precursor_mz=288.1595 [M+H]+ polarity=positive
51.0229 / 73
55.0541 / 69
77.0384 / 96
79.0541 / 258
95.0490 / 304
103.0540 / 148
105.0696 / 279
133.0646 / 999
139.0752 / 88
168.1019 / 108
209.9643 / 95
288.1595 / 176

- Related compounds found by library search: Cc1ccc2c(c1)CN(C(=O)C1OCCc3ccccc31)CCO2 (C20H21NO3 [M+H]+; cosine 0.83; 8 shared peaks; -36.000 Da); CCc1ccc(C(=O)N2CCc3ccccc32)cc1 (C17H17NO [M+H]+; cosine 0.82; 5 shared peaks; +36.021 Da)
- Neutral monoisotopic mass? 287.1521
- Which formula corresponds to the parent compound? C17H21NO3
- Enter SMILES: O=C(NCc1cccc2c1OCC2)C12CCCC1OCC2
- Instrument: Orbitrap ID-X, MSn scans merged into one pseudo-MS2
- Energy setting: stepped or merged NCE 15/20/30/40/60
